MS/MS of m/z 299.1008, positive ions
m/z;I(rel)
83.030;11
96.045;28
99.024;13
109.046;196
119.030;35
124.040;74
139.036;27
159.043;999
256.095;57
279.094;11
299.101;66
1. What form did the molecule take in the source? [M+H]+
2. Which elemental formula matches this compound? C14H13F3N2O2
3. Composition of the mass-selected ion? C14H14F3N2O2+
4. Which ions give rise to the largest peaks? 159.043 C8H6F3+; 124.040 C6H6NO2+
5. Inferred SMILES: CCc1nc(C(=O)NCc2cccc(C(F)(F)F)c2)co1
6. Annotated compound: 2-ethyl-N-{[3-(trifluoromethyl)phenyl]methyl}-1,3-oxazole-4-carboxamide
7. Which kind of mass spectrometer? Bruker timsTOF Pro 2
8. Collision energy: 20/40/60 eV combined
9. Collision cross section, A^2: 169.8
